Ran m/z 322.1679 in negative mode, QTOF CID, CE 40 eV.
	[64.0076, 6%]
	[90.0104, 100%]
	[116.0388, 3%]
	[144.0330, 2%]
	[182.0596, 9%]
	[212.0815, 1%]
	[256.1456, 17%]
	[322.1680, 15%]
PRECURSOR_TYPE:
[M-H]-
Formula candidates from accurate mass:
C18H21N5O (+1.8 ppm), C18H29NS2 (+3.2 ppm), C15H27F2NO2S (+6.6 ppm), C11H26N5O4P (+9.1 ppm); 22 CHNOPSFCl formulas within 10 ppm
What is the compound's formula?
C18H21N5O
Major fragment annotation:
90.0104 C4N3-; 64.0076 C3N2-
Any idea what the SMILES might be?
CC(C)C1CCCN1C(=O)c1ccc(-n2ncc(C#N)c2N)cc1
